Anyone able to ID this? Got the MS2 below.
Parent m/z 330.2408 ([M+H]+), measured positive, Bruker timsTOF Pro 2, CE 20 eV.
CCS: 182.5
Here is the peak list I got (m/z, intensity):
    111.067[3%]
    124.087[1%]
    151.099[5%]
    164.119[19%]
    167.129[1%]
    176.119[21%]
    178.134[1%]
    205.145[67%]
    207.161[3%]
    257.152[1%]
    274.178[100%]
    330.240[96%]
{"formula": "C17H27N7", "smiles": "CN(C)c1ccc(C2CCCN2Cc2ncnn2C(C)(C)C)nn1", "name": "6-{1-[(1-tert-butyl-1H-1,2,4-triazol-5-yl)methyl]pyrrolidin-2-yl}-N,N-dimethylpyridazin-3-amine"}
